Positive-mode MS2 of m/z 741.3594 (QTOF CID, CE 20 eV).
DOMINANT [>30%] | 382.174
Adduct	[2M+Na]+
Neutral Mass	359.1845
Formula	C19H25N3O4
